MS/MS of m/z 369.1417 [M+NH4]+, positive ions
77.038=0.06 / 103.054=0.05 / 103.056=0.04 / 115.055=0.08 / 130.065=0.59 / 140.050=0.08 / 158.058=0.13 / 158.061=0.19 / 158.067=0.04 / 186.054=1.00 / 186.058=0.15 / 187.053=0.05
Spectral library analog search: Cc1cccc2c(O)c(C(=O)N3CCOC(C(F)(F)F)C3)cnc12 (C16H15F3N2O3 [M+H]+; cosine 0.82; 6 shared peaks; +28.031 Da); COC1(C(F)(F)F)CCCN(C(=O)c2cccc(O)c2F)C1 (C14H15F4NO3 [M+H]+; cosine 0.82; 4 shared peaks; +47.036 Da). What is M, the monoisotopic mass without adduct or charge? 351.1082. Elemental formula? C18H16F3NO3. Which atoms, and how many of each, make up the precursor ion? C18H20F3N2O3+. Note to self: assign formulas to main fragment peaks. 186.054 C11H8NO2+, 140.050 C10H6N+, 130.065 C9H8N+, 103.054 C8H7+, 77.038 C6H5+. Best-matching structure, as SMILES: O=C1C2C3C=CC(C3)C2C(=O)N1c1cccc(COCC(F)(F)F)c1. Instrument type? Bruker timsTOF Pro 2. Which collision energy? 60 eV. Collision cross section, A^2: 183.3.
